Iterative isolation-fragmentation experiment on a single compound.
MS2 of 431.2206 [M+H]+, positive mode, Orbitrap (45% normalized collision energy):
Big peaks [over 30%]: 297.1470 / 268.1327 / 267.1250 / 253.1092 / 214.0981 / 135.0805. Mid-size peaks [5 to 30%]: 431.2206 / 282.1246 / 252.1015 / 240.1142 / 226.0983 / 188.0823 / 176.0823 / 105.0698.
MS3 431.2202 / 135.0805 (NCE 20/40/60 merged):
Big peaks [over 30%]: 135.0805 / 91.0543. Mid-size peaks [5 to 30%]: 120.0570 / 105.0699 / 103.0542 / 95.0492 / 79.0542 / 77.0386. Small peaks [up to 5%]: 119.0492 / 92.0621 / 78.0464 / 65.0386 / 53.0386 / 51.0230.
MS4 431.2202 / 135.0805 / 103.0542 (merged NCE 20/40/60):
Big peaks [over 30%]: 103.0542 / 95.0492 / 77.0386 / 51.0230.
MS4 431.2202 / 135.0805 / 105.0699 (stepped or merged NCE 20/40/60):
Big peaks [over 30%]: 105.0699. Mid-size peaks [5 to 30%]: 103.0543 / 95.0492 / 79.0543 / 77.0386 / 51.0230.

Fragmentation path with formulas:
C24H27N6O2+, minus C15H16N6O gives C9H11O+, minus CH4O gives C8H7+
C24H27N6O2+, minus C15H16N6O gives C9H11O+, minus CH2O gives C8H9+
Question: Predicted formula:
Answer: C24H26N6O2
Question: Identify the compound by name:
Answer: A beta 42-IN-2
Question: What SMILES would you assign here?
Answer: O(C)c1ccc(C(C)Nc2nnc(-c3ccc(-n4cnc(C)c4)c(OC)n3)cc2C)cc1
